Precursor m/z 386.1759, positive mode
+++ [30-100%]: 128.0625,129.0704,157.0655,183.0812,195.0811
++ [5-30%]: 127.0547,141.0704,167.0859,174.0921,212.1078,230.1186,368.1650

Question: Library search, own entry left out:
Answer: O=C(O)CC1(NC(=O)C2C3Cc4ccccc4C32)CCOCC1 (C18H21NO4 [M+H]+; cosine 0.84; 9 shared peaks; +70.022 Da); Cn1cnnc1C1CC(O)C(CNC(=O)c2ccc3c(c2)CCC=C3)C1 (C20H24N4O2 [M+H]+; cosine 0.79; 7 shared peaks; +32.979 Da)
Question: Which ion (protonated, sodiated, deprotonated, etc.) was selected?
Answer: [M+H]+
Question: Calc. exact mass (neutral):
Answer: 385.1678
Question: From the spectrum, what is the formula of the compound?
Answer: C25H23NO3
Question: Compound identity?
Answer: 3-({1H,1aH,6H,6aH-cyclopropa[a]inden-1-yl}formamido)-2-[(naphthalen-2-yl)methyl]propanoic acid
Question: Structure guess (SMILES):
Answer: C(=O)(NCC(Cc1ccc2ccccc2c1)C(=O)O)C1C2Cc3ccccc3C21
Question: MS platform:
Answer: Bruker timsTOF Pro 2
Question: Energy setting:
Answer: stepped 20/40/60 eV
Question: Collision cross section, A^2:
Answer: 188.4
